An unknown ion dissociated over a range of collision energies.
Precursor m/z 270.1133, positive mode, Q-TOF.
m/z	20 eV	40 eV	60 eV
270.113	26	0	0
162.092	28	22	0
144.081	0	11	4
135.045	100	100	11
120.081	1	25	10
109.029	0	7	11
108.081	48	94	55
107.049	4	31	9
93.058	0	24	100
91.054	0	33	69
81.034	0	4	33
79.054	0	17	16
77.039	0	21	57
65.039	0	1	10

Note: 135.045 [C8H7O2+] is the top peak at low CE, replaced by 93.058 [C6H7N+] once the energy is high.
1. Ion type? [M+H]+
2. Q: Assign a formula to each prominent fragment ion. 162.092 C10H12NO+, 144.081 C10H10N+, 135.045 C8H7O2+, 120.081 C8H10N+, 109.029 C6H5O2+, 108.081 C7H10N+, 107.049 C7H7O+, 93.058 C6H7N+
3. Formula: C16H15NO3
4. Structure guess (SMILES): Cc1cccc(NC(=O)C2COc3ccccc3O2)c1
